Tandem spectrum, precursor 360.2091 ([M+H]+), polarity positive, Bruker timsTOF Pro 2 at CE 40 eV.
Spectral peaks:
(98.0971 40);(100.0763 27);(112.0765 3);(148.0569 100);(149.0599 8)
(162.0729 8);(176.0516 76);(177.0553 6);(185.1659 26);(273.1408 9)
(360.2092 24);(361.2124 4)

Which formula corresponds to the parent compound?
C20H26FN3O2
Putative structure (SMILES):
O=C(Cc1c[nH]c2cc(F)ccc12)N1CCCC(CN2CCOCC2)C1
